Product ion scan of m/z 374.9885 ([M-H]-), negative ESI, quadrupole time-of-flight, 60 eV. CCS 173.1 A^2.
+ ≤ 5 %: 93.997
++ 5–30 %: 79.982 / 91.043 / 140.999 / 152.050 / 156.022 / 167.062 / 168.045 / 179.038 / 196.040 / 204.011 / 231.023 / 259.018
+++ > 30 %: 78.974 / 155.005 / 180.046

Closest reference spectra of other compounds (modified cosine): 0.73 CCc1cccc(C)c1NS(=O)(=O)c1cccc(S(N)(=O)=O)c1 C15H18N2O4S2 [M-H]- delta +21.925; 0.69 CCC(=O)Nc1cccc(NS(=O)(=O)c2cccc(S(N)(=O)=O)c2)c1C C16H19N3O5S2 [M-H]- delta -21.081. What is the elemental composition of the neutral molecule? C13H13ClN2O5S2. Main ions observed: 156.022 C7H7ClNO-, 91.043 C6H5N-, 79.982 H2NO2S-, 78.974 HNO2S-. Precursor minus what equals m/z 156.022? C6H5NO4S2. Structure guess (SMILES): COc1ccc(Cl)c(NS(=O)(=O)c2cccc(S(N)(=O)=O)c2)c1.
